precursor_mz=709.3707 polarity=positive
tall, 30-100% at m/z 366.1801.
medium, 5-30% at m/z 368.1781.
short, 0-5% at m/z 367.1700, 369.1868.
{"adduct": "[2M+Na]+", "formula": "C19H25N3O3", "instrument": "Bruker timsTOF Pro 2", "collision_energy": "20 eV", "ccs": "253.7"}
